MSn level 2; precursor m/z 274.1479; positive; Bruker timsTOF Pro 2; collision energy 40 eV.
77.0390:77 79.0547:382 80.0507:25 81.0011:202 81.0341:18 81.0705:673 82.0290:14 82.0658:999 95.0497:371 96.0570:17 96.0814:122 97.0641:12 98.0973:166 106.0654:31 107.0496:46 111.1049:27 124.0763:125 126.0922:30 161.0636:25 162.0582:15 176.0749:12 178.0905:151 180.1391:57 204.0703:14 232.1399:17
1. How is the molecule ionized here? [M+H]+
2. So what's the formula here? C13H23NO3S
3. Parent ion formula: C13H24NO3S+
4. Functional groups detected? amide, sulfone, piperidine
5. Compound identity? 1-[4-(methanesulfonylmethyl)piperidin-1-yl]-2-(1-methylcyclopropyl)ethan-1-one
6. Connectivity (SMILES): C(=O)(CC1(C)CC1)N1CCC(CS(C)(=O)=O)CC1
